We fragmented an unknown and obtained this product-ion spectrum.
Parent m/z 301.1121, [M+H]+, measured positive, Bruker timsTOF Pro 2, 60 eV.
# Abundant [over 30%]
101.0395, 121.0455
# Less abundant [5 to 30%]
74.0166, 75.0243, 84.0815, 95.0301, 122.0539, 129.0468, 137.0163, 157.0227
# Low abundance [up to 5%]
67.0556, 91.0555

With [M+H]+ as the ion type, we get M = 301.1121 - 1.0073 = 300.1048.
Entry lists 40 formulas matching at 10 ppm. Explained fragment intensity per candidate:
C9H15F3N4O4 +0.9 ppm, 100%
C14H18ClFN2O2 +2.5 ppm, 100%
C12H14F2N4O3 +4.8 ppm, 100%
Candidates C14H18ClFN2O2 and C9H15F3N4O4 share identical fragment coverage; final call C14H18ClFN2O2 (+2.5 ppm, RDBE 6).
Explained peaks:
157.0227 C8H7ClF+, loss of C6H12N2O2
122.0539 C8H7F+, loss of C6H12ClN2O2
121.0455 C8H6F+, loss of C6H13ClN2O2
95.0301 C6H4F+, loss of C8H15ClN2O2
84.0815 C5H10N+, loss of C9H9ClFNO2
67.0556 C5H7+, loss of C9H12ClFN2O2
Q: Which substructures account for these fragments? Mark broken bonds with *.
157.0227 *C(C)c1ccc(F)cc1Cl
122.0539 *c1cc(F)ccc1C(*)C
121.0455 *c1cc(F)ccc1C(*)C
95.0301 *c1ccc(F)cc1*
All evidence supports C14H18ClFN2O2 with the connectivity CC(NC(=O)NC1(CO)CCC1)c1ccc(F)cc1Cl.
